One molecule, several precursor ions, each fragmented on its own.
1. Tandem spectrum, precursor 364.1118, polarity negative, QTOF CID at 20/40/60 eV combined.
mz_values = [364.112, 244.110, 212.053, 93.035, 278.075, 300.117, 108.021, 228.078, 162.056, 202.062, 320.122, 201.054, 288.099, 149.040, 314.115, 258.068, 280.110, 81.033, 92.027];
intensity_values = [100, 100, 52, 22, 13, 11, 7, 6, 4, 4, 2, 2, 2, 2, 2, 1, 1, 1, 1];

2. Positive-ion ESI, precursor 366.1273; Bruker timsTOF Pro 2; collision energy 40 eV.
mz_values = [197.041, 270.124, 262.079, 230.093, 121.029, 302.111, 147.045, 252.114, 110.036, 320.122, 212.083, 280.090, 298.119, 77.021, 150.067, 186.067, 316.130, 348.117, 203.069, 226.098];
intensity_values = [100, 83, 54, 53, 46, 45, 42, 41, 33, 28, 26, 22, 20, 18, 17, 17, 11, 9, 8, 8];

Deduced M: 365.1191 from 364.1118 as [M-H]-, 365.1200 from 366.1273 as [M+H]+.
{"formula": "C17H17F2N3O4", "fragments": "from the [M-H]- precursor, 278.075 C13H10F2N3O2-, 228.078 C12H10N3O2-, 212.053 C10H8F2NO2-, 162.056 C9H8NO2-, 108.021 C4H2N3O-", "smiles": "CC(C)(C(=O)O)n1ccc(NC(=O)c2ccc(OC3CC3(F)F)cc2)n1"}
